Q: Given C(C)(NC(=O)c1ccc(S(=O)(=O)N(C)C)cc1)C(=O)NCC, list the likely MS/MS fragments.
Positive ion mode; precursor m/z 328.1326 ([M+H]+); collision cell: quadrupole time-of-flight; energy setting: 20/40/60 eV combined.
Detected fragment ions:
mz: 283.078, I: 0.07
mz: 255.079, I: 0.31, id: C11H15N2O3S+
mz: 212.038, I: 1.00, id: C9H10NO3S+
mz: 148.076, I: 0.72, id: C9H10NO+
mz: 105.059, I: 0.03
mz: 92.017, I: 0.11, id: C2H6NOS+
Ion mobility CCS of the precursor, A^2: 183.7
